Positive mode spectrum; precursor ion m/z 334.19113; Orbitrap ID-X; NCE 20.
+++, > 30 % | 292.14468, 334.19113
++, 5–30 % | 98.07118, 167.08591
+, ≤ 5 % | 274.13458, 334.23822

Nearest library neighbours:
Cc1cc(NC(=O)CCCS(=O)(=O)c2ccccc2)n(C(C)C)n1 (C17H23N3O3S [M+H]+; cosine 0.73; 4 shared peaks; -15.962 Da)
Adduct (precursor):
[M+H]+
Neutral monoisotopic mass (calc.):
333.1841
Formula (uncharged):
C21H23N3O
Fragment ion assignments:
292.14468 C18H18N3O+, 167.08591 C13H11+, 98.07118 C4H8N3+
SMILES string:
N(C(=O)C(c1ccccc1)c1ccccc1)c1cc(C)nn1C(C)C
